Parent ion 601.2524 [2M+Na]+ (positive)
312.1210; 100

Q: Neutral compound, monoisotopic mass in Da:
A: 289.1314
Q: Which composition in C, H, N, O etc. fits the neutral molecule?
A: C16H19NO4
Q: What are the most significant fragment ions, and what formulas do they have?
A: 312.1210 C16H19NNaO4+
Q: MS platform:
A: Bruker timsTOF Pro 2
Q: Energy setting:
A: 40 eV
Q: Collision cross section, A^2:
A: 247.5
